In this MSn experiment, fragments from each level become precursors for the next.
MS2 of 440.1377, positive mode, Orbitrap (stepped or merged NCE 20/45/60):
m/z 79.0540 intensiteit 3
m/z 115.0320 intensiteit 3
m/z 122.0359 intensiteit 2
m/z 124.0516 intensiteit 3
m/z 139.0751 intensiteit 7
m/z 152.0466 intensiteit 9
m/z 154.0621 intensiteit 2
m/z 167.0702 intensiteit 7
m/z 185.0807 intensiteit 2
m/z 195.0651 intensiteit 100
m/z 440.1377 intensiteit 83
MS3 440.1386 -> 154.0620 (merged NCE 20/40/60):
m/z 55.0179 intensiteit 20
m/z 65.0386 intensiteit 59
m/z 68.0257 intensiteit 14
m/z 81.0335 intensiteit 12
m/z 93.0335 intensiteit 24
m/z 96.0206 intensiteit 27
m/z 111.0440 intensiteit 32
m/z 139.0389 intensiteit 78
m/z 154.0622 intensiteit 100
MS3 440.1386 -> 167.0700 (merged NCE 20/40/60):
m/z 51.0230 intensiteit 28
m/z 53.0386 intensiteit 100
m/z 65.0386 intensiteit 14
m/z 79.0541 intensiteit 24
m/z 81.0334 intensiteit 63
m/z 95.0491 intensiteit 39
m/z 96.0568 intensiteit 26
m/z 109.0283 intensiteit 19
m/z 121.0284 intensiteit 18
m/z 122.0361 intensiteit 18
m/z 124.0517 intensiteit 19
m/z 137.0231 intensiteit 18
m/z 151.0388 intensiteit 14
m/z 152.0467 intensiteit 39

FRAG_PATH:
C21H22N5O4S+ -(C12H11N5OS)-> C9H11O3+
- Which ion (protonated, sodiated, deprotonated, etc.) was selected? [M+H]+
- What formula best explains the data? C21H21N5O4S
- Give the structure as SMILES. CCc1nnc2sc(-c3ccc(NC(=O)c4cc(OC)c(OC)c(OC)c4)cc3)nn12
